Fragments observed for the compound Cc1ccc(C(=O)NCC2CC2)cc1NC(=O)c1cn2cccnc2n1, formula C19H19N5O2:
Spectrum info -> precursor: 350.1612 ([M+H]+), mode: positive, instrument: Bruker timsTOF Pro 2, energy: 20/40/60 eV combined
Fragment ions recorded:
<m_z>279.0881 146.0350 350.1614 223.0980 118.0403 251.0927 160.0395 208.0777 196.0873 120.0557 233.0823</m_z>
<rel_int>100 55 17 10 10 8 6 4 4 4 3</rel_int>
CCS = 188.6
